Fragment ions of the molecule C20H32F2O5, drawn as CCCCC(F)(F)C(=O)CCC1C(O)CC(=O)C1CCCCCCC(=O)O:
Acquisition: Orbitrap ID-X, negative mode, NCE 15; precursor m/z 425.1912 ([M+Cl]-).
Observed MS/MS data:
331.1898 4, 351.1956 8, 371.2021 34 = C20H29F2O4-, 389.2127 100 = C20H31F2O5-, 425.1894 2
